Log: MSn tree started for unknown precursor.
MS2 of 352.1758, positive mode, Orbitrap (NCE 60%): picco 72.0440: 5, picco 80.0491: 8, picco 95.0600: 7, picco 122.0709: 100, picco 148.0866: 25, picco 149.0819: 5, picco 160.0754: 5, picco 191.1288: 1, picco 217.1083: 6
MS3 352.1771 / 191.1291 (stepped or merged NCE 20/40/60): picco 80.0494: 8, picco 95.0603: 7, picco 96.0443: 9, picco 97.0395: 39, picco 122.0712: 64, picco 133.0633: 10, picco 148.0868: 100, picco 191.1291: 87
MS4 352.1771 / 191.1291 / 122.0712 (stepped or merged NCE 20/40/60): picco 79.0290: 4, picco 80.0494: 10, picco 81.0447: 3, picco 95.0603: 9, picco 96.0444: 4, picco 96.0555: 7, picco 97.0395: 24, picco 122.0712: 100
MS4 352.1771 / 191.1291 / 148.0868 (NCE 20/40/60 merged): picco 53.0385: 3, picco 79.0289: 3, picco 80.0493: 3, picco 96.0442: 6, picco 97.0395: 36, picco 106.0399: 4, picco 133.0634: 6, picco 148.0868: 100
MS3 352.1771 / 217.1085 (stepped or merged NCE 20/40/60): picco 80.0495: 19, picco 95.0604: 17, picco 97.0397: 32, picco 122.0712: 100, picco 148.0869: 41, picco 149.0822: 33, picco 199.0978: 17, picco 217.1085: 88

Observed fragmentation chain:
C19H22N5O2+, minus C9H7NO2 gives C10H15N4+, minus C4H7N gives C6H8N3+
C19H22N5O2+, minus C9H7NO2 gives C10H15N4+, minus C2H5N gives C8H10N3+
C19H22N5O2+, minus C8H9NO gives C11H13N4O+
{"adduct": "[M+H]+", "formula": "C19H21N5O2", "name": "1-(3-methylphenyl)-3-[4-(2-pyrimidinyl)-1-piperazinyl]-2,5-pyrrolidinedione", "smiles": "C1CN(C2CC(=O)N(c3cccc(C)c3)C2=O)CCN1c1ncccn1"}
